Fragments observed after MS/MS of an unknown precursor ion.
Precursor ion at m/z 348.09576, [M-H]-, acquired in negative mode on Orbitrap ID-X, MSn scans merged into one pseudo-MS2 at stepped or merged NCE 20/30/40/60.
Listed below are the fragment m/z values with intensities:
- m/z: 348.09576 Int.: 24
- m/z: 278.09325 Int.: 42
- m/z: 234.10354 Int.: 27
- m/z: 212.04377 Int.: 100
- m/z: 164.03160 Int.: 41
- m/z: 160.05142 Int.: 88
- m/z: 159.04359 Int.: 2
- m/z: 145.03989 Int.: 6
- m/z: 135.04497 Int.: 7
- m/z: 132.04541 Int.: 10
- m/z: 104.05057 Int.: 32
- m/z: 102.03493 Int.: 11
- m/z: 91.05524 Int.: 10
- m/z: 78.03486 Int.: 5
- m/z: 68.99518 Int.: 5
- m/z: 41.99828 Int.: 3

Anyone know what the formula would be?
C17H14F3N3O2
Top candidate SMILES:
Cc1cccc(C(=O)N2N=C(c3ccncc3)CC2(O)C(F)(F)F)c1
